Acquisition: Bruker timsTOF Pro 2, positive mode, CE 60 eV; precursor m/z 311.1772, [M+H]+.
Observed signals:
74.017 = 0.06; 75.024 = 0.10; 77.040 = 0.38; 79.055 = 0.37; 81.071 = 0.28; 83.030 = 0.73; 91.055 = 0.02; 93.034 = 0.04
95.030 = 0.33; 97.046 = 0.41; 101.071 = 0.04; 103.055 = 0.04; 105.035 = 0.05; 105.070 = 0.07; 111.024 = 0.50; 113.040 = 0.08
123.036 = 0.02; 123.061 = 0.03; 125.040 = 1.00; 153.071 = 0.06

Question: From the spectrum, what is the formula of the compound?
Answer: C16H23FN2O3
Question: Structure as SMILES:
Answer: CC(COc1ccccc1F)NC(=O)NC1CCC(O)CC1
